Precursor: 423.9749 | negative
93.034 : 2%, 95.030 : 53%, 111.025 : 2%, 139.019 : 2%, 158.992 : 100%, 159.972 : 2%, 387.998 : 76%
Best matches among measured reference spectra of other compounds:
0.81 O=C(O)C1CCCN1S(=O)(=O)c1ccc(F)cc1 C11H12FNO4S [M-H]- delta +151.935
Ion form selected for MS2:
[M+Cl]-
Anyone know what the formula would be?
C16H14Cl2FNO3S
Rings/DBs:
9
Which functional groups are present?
amide; sulfone; benzene ring; aryl fluoride; aryl chloride
Please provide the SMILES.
O=C(CCCS(=O)(=O)c1ccc(F)cc1)Nc1cccc(Cl)c1Cl
MS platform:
Orbitrap ID-X
CE:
merged NCE 15/20/60
